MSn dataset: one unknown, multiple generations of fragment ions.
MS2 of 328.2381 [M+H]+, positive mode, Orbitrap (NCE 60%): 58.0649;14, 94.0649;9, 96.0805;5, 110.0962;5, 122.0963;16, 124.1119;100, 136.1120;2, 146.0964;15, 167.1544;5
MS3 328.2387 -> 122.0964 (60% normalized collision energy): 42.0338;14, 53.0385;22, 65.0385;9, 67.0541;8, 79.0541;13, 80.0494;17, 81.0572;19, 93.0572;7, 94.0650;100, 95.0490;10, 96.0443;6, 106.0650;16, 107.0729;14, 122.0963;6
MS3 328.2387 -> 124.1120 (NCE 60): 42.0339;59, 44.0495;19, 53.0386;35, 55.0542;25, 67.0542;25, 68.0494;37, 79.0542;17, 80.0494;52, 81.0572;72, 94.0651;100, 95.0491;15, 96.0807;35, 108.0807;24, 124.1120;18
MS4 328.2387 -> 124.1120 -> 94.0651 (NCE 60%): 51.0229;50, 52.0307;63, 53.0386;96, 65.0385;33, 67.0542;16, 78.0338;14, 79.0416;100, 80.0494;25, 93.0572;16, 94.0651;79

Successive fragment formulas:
C20H30N3O+ -(C12H18N2O)-> C8H12N+
C20H30N3O+ -(C12H16N2O)-> C8H14N+ -(C2H6)-> C6H8N+
Formula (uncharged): C20H29N3O. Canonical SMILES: CN1CCCC2(CCN(CC(=O)Nc3ccc4c(c3)CCC4)C2)C1.
